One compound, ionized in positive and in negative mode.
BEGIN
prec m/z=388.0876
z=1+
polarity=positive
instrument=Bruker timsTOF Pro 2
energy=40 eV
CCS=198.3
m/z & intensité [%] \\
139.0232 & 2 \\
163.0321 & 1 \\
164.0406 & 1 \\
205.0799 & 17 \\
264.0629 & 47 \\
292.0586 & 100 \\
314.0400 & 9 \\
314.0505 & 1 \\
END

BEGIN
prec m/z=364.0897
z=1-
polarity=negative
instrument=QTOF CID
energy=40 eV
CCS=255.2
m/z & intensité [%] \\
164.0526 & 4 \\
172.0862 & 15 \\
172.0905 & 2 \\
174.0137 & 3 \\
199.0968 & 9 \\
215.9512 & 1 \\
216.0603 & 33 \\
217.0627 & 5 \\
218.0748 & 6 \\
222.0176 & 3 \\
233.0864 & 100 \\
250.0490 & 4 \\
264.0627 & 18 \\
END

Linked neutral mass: 365.0984 from 388.0876 as [M+Na]+, 365.0970 from 364.0897 as [M-H]-
formula: C15H19N5O2S2
fragments: from the [M+Na]+ precursor, 314.0400 C13H13N3NaOS2+, 292.0586 C13H14N3OS2+, 264.0629 C12H14N3S2+
smiles: CNC(=O)NC(=O)CSc1nc(N)c2c3c(sc2n1)CC(C)CC3
